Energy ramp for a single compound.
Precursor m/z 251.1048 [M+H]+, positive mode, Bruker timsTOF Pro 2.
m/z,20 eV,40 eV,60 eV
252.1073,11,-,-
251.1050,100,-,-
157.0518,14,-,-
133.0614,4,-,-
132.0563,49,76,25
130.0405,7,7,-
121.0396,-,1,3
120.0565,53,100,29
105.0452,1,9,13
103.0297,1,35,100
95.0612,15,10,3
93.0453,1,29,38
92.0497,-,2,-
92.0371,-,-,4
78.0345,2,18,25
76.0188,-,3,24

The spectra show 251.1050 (C13H11N6+) as the strongest signal at low energy, with 103.0297 (C6H3N2+) taking its place at high energy.
FRAGMENTS: 132.0563 C7H6N3+; 120.0565 C6H6N3+; 105.0452 C6H5N2+; 103.0297 C6H3N2+; 95.0612 C5H7N2+; 93.0453 C5H5N2+; 78.0345 C5H4N+; 76.0188 C5H2N+
FORMULA: C13H10N6
SMILES: N#Cc1ccc(NCc2nnc3ccccn23)nc1
